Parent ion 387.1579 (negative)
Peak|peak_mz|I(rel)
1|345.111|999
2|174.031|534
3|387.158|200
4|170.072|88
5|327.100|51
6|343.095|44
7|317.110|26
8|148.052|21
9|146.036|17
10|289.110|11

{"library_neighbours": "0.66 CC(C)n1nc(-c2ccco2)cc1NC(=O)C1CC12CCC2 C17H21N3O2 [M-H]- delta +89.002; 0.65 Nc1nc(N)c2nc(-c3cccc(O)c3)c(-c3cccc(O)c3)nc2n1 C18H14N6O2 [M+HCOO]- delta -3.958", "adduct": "[M-H]-", "formula": "C21H20N6O2", "precursor_ion": "C21H19N6O2-", "smiles": "CC(C)n1nc(-c2ccco2)cc1NC(=O)c1ccc(Nc2ncccn2)cc1", "name": "N-[3-(furan-2-yl)-1-(propan-2-yl)-1H-pyrazol-5-yl]-4-[(pyrimidin-2-yl)amino]benzamide", "instrument": "Bruker timsTOF Pro 2", "collision_energy": "40 eV", "ccs": "209.1"}
